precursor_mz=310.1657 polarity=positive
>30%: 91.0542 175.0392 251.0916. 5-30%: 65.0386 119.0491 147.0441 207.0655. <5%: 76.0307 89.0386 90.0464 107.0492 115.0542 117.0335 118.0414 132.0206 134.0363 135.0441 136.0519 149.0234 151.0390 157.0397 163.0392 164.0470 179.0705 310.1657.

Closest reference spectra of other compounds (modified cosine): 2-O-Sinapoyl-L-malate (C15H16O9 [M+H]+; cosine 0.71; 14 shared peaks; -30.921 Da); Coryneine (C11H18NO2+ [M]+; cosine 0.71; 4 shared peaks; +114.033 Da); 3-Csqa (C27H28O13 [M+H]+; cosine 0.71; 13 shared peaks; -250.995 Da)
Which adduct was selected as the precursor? [M]+
What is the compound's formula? C16H24NO5+
Identify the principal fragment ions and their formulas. 251.0916 C13H15O5+; 175.0392 C10H7O3+; 91.0542 C7H7+
What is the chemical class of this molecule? Hydroxycinnamic acids and derivatives
Can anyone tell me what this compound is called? sinapine iodide
Canonical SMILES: COc1cc(C=CC(=O)OCC[N+](C)(C)C)cc(OC)c1O
Known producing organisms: Arabidopsis thaliana, Brassica napus, Isatis quadrialata, among others
Instrument: Orbitrap ID-X, MSn scans merged into one pseudo-MS2
Energy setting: merged NCE 20/30/40/60
